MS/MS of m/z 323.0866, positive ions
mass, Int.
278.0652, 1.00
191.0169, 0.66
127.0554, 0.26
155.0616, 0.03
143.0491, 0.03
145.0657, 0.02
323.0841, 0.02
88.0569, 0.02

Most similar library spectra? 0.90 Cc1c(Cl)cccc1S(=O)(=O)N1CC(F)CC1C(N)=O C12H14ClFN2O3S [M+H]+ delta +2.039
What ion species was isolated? [M+H]+
Candidate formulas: C11H18ClF3O5 (-0.5 ppm), C15H15FN2O3S (+1.8 ppm), C9H16FN6O2PS (+5.0 ppm); 84 CHNOPSFCl formulas within 10 ppm
What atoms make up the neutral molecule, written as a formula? C15H15FN2O3S
Enter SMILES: NC(=O)C1CC(F)CN1S(=O)(=O)c1cccc2ccccc12
MS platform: Bruker timsTOF Pro 2
Collision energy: 20 eV
Collision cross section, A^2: 164.1
